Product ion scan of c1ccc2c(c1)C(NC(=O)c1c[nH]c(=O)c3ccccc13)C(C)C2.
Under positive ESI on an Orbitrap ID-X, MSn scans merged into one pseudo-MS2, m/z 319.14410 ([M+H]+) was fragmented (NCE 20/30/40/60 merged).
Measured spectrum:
65.03853[14] / 89.03853[44] / 91.05410[68] / 116.06194[8] / 128.04933[13] / 131.08553[100] / 144.04437[9] / 146.05994[9] / 172.03936[44] / 189.06591[55] / 319.14382[10]
